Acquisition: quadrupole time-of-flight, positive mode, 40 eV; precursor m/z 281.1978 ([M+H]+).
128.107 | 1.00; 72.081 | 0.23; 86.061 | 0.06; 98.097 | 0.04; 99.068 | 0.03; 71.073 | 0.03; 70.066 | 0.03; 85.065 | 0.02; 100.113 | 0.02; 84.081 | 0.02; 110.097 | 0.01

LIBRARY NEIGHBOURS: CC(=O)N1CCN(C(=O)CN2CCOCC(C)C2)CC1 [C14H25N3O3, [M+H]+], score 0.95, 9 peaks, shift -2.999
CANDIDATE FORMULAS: C11H25FN4O3 (-1.9 ppm), C14H24N4O2 (+2.1 ppm), C12H29N2O3P (-3.8 ppm), C9H25ClN8 (+5.2 ppm), C11H28N4O2S (-9.9 ppm); 7 CHNOPSFCl formulas within 10 ppm
FORMULA: C14H24N4O2
FRAGMENTS: 128.107 C7H14NO+, 98.097 C6H12N+, 86.061 C4H8NO+, 72.081 C4H10N+, 71.073 C4H9N+, 70.066 C4H8N+
SMILES: CCCn1[nH]ccc1=NC(=O)CN1CCOCC(C)C1
